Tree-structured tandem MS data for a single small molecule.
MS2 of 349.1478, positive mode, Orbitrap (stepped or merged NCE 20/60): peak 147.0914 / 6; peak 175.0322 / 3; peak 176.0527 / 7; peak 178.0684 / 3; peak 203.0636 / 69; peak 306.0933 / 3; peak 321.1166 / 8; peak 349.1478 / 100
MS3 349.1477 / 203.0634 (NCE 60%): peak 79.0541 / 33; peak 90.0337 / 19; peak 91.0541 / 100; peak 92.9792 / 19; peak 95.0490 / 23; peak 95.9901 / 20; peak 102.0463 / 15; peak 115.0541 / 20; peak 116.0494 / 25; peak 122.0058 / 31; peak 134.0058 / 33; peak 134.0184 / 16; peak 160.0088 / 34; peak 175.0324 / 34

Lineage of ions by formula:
C20H21N4S+, minus C9H10N2 gives C11H11N2S+
{"adduct": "[M+H]+", "formula": "C20H20N4S", "smiles": "Cc1nc(-n2cnc3cc(C)c(C)cc32)c2c3c(sc2n1)CCCC3"}
